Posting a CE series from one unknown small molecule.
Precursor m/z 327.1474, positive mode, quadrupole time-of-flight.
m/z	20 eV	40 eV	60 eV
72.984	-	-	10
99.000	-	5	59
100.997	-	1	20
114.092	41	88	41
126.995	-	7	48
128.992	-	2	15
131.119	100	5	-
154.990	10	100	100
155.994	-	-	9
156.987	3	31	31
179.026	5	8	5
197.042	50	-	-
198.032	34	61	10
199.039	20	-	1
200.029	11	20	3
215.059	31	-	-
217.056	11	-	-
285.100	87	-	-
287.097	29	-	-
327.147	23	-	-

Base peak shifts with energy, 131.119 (C6H15N2O+) first, then 154.990 (C7H4ClO2+) at the top of the ramp.
{"adduct": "[M+H]+", "fragments": "285.100 C13H18ClN2O3+, 215.059 C9H12ClN2O2+, 198.032 C9H9ClNO2+, 154.990 C7H4ClO2+, 131.119 C6H15N2O+, 126.995 C6H4ClO+, 114.092 C6H12NO+, 99.000 C5H4Cl+", "formula": "C16H23ClN2O3", "smiles": "CC(C)Oc1ccc(Cl)cc1C(=O)NCCNC(=O)C(C)C"}
